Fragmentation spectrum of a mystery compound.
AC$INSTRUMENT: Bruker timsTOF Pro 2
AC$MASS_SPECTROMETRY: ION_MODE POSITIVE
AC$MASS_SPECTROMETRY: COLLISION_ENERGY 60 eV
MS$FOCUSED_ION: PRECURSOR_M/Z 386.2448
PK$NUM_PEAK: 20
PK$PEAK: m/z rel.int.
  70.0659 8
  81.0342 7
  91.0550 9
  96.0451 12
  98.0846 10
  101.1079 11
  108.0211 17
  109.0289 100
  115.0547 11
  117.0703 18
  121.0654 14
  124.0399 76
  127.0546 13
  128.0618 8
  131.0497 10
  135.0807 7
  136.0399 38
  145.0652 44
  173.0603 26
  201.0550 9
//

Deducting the [M+H]+ adduct from the precursor gives 386.2448 - 1.0073 = 385.2375 Da.
Only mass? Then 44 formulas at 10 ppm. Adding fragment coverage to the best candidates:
C22H31N3O3 +2.5 ppm, 95%
C16H32N7O2P +5.2 ppm, 86%
C15H28FN9O2 +6.6 ppm, 84%
Scoring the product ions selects C22H31N3O3 (mass error +2.5 ppm, RDBE 9).
Proposed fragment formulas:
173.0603 C11H9O2+, loss of C11H23N3O
145.0652 C10H9O+, loss of C12H23N3O2
136.0399 C7H6NO2+, loss of C15H26N2O
127.0546 C10H7+, loss of C12H25N3O3
124.0399 C6H6NO2+, loss of C16H26N2O
109.0289 C6H5O2+, loss of C16H27N3O
101.1079 C5H13N2+, loss of C17H19NO3
98.0846 C5H10N2+, loss of C17H22NO3
96.0451 C5H6NO+, loss of C17H26N2O2
Pretty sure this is CC(C)C(CNC(=O)c1occc1COc1ccccc1)N1CCN(C)CC1 - formula checks out as C22H31N3O3.
